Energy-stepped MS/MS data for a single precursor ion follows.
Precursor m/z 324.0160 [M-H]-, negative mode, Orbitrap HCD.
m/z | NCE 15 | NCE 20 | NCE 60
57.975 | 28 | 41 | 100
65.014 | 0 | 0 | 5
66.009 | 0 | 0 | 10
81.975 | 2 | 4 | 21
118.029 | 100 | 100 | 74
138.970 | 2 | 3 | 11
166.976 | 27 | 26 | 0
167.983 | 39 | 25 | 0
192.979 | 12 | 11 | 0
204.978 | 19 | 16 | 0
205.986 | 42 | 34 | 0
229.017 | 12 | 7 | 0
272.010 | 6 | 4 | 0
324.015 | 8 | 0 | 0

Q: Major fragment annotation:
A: 204.978 C5F3N4S-, 192.979 C4F3N4S-, 118.029 C7H4NO-
Q: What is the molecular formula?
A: C12H6F3N5OS
Q: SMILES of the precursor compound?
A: n1c(Cc2noc3ccccc23)sc2nnc(C(F)(F)F)n12
